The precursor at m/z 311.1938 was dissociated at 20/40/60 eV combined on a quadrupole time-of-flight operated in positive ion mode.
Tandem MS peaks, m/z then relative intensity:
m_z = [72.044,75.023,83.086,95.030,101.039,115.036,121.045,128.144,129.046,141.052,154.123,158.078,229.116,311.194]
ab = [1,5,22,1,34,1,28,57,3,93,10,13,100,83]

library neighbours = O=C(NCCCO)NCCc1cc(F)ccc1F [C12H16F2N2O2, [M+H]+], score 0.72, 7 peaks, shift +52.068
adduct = [M+H]+
candidate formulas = C17H24F2N2O (+2.8 ppm), C20H23FN2 (+6.4 ppm), C14H28F2N2OS (-8.1 ppm), C12H27FN4O2S (+8.5 ppm); 19 CHNOPSFCl formulas within 10 ppm
formula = C17H24F2N2O
fragments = 229.116 C11H15F2N2O+; 158.078 C8H10F2N+; 154.123 C9H16NO+; 141.052 C8H7F2+; 128.144 C8H18N+; 121.045 C8H6F+; 101.039 C8H5+; 83.086 C6H11+
groups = urea; benzene ring; aryl fluoride
smiles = CCN(C(=O)NCCc1c(F)cccc1F)C1CCCCC1
